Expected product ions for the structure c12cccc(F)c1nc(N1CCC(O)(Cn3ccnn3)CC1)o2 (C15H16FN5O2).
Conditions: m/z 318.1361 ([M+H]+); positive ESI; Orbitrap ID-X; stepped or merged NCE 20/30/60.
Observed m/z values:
55.0178	56	C3H3O+
67.0542	9	C5H7+
79.0541	11	C6H7+
94.0651	10	C6H8N+
95.0491	12	C6H7O+
96.0808	18	C6H10N+
97.0648	35	C6H9O+
120.0808	12
153.0459	33	C7H6FN2O+
165.0460	82	C8H6FN2O+
219.0933	18	C12H12FN2O+
221.0726	13	C11H10FN2O2+
231.0933	86	C13H12FN2O+
249.1038	19	C13H14FN2O2+
290.1307	9
318.1365	100	C15H17FN5O2+
